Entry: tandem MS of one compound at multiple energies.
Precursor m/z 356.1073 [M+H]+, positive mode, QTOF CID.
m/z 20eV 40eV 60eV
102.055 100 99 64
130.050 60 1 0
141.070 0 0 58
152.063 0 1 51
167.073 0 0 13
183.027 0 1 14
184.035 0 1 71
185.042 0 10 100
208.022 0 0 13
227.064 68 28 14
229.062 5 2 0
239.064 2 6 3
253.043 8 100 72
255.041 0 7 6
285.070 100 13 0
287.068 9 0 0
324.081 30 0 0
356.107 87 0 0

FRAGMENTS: 324.081 C17H14N3O2S+; 253.043 C14H9N2OS+; 227.064 C13H11N2S+; 208.022 C13H6NS+; 130.050 C5H8NO3+; 102.055 C4H8NO2+
FORMULA: C18H17N3O3S
SMILES: COC(=O)N(C)CC(=O)Nc1nc(-c2ccc3ccccc3c2)cs1
